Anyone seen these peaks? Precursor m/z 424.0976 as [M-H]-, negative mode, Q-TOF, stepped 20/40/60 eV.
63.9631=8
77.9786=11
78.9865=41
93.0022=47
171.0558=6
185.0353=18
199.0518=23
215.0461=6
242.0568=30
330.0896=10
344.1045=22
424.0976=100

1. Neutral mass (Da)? 425.1045
2. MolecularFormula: C21H19N3O5S
3. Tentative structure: CS(=O)(=O)CC(NC(=O)Cn1cnc2c(oc3ccccc32)c1=O)c1ccccc1
